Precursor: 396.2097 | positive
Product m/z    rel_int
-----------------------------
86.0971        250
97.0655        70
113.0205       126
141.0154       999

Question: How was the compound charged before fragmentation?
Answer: [M+H]+
Question: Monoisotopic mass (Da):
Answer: 395.2020
Question: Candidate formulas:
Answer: C20H27F2N3O3 (+0.9 ppm), C15H25F4N7O (-8.2 ppm), C19H35ClFNO2S (-9.3 ppm); 63 CHNOPSFCl formulas within 10 ppm
Question: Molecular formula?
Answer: C20H27F2N3O3
Question: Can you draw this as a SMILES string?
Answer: O=C(CNC(=O)c1ccc(F)c(F)c1)NCC1(N2CCCCC2)CCOCC1
Question: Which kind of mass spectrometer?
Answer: Bruker timsTOF Pro 2
Question: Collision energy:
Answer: 60 eV
Question: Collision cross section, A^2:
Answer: 190.3
